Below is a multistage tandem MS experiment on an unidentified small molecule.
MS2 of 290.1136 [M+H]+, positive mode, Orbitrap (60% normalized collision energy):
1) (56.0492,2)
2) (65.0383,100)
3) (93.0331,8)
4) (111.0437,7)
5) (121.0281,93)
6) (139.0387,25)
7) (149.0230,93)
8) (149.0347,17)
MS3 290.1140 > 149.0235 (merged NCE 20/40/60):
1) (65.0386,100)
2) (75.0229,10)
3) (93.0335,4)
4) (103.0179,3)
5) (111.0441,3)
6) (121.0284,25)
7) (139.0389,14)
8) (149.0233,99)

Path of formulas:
C14H16N3O4+ -(C6H11N3O)-> C8H5O3+
{"formula": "C14H15N3O4", "smiles": "CCC(NC(=O)c1cccc(C(=O)O)c1)c1noc(C)n1", "name": "3-{[1-(5-methyl-1,2,4-oxadiazol-3-yl)propyl]carbamoyl}benzoic acid"}
